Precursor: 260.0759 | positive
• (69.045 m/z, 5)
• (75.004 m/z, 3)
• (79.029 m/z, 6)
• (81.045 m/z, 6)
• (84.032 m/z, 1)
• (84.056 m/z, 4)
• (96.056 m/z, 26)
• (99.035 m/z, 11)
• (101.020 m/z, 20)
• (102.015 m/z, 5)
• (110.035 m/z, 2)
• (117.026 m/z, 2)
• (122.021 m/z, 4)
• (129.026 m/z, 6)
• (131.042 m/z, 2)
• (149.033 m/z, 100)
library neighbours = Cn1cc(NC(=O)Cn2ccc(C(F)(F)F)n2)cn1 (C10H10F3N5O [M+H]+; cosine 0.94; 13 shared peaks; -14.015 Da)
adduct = [M+H]+
formula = C9H8F3N5O
fragments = 149.033 C5H4F3N2+, 129.026 C5H3F2N2+, 99.035 C4H4FN2+, 96.056 C4H6N3+, 79.029 C4H3N2+
smiles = O=C(Cn1ccc(C(F)(F)F)n1)Nc1cn[nH]c1
instrument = Bruker timsTOF Pro 2
collision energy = 40 eV
ccs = 160.2
